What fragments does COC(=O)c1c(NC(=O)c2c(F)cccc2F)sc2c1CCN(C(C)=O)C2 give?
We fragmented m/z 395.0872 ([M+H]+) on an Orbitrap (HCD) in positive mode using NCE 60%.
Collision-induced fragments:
125.005   22.4 C6H5OS+, 134.060   10.9, 136.021   4.1 C7H6NS+, 141.014   100.0 C7H3F2O+, 176.071   5.8, 196.043   2.4 C9H10NO2S+, 292.025   4.9 C14H8F2NO2S+
